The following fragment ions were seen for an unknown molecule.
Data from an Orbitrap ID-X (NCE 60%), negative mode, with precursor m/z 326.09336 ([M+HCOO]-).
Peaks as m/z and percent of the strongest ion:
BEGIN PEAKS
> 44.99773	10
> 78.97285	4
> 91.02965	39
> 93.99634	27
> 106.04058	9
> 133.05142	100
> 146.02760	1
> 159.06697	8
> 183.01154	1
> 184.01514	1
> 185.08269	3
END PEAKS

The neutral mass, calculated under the [M+HCOO]- assumption, is 326.09336 - 44.9982 = 281.0952 Da.
With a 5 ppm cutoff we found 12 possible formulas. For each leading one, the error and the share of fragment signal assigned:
C9H9F2N9 +0.9 ppm, 84%
C11H15N5O2S +1.8 ppm, 99%
C8H16FN5O3S -2.2 ppm, 46%
C9H20N3O3PS -4.1 ppm, 49%
Checked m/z 93.99634 again - fits CH4NO2S- under C11H15N5O2S, nothing fits under C9H9F2N9.
Given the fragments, C11H15N5O2S is the most plausible formula (+1.8 ppm; RDBE 7).
Breaking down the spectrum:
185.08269 C10H9N4-, loss of C2H7NO4S
159.06697 C8H7N4-, loss of C4H9NO4S
133.05142 C6H5N4-, loss of C6H11NO4S
93.99634 CH4NO2S-, loss of C11H12N4O2
78.97285 HNO2S-, loss of C12H15N4O2
Each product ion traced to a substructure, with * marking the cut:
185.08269 *C1CC(Nc2ncnc3[nH]ccc23)C1
133.05142 *Nc1ncnc2[nH]ccc12
93.99634 *NS(C)(=O)=O
78.97285 *NS(*)(=O)=O
Solution: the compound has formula C11H15N5O2S and SMILES CS(=O)(=O)NC1CC(Nc2ncnc3[nH]ccc23)C1.
